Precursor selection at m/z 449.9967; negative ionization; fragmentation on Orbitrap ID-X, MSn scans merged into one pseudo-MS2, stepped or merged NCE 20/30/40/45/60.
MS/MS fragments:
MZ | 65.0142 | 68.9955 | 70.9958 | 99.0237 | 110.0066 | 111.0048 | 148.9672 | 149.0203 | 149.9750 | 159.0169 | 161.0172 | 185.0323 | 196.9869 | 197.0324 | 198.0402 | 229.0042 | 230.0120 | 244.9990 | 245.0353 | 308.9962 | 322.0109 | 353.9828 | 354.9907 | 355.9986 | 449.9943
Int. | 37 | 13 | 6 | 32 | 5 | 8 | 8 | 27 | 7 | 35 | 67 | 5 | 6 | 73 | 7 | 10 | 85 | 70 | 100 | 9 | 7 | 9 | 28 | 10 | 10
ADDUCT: [M-H]-
FORMULA: C16H13ClF3N3O3S2
CLASS: Benzenoids > Benzene and substituted derivatives > Sulfanilides
SMILES: COc1ccc(Cl)cc1NS(=O)(=O)c1cc(-c2cc(C(F)(F)F)[nH]n2)sc1C
